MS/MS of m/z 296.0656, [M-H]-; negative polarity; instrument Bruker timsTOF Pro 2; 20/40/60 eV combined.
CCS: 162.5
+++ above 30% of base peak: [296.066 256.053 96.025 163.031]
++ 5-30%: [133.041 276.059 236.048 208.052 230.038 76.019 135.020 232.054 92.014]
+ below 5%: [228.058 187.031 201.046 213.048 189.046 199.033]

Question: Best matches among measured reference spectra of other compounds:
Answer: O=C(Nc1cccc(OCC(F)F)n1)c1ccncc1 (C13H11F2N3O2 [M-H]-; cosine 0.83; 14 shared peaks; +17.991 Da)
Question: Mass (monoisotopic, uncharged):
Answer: 297.0725
Question: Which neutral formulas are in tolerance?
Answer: C13H10F3N3O2 (+1.2 ppm), C10H20ClN3OS2 (-2.5 ppm), C11H9F6N3 (+9.5 ppm); 44 CHNOPSFCl formulas within 10 ppm
Question: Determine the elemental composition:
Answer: C13H10F3N3O2
Question: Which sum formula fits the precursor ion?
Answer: C13H9F3N3O2-
Question: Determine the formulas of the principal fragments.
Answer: 256.053 C13H7FN3O2-, 163.031 C8H4FN2O-, 96.025 C5H3FN-
Question: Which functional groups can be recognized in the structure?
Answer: amide, pyridine, aryl fluoride
Question: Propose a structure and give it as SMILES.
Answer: O=C(Nc1cccc(OCC(F)F)n1)c1cncc(F)c1
Question: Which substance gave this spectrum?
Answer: N-[6-(2,2-difluoroethoxy)pyridin-2-yl]-5-fluoropyridine-3-carboxamide
